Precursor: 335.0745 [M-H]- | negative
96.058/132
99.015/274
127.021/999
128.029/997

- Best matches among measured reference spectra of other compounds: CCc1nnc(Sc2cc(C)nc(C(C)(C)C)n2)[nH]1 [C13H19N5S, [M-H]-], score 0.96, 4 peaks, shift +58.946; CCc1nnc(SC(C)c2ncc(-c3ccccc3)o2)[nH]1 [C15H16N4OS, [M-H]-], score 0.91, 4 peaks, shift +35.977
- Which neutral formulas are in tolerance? C15H17ClN4OS (+1.8 ppm), C14H19Cl2FN2O2 (+3.0 ppm), C10H23ClFN2O3PS (-6.5 ppm), C12H12F4N4O3 (-8.3 ppm), C10H19F3N2O3S2 (+8.5 ppm); 102 CHNOPSFCl formulas within 10 ppm
- Formula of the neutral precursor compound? C15H17ClN4OS
- Any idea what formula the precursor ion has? C15H16ClN4OS-
- Formula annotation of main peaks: 128.029 C4H6N3S-, 99.015 C4H5NS-, 96.058 C4H6N3-
- What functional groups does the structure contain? lactam, thioether, benzene ring, aryl chloride
- Write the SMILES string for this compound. CCc1nnc(SC2CCCN(c3ccccc3Cl)C2=O)[nH]1
- MS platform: Bruker timsTOF Pro 2
- CE: 40 eV
- Collision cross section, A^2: 175.4
